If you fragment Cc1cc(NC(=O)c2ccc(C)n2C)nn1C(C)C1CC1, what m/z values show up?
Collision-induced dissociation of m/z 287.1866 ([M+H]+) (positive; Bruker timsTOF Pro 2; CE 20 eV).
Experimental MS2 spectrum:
219.125:100[C11H15N4O+] 96.081:59[C6H10N+] 287.187:48[C16H23N4O+] 122.061:13[C7H8NO+] 269.176:11[C16H21N4+] 192.114:9[C10H14N3O+] 201.114:5[C11H13N4+] 69.070:4[C5H9+] 124.051:3[C5H6N3O+]
